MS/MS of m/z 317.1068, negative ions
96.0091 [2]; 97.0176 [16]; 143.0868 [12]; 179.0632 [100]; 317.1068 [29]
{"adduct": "[M-H]-", "formula": "C17H19ClN2O2", "fragments": "179.0632 C11H12Cl-, 143.0868 C11H11-", "smiles": "Cc1cc(CNC(=O)C2(c3ccc(Cl)cc3)CCCC2)on1", "instrument": "Bruker timsTOF Pro 2", "collision_energy": "20/40/60 eV combined", "ccs": "176.8"}
